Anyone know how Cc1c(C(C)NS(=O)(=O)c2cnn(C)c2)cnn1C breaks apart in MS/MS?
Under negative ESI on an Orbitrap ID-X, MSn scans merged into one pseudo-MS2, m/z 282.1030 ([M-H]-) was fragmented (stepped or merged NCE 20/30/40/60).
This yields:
strong (>30%): 77.9654 160.0182 81.0457
medium (5-30%): 282.1024 63.9623 78.9732 65.0144
weak (<5%): 117.9843
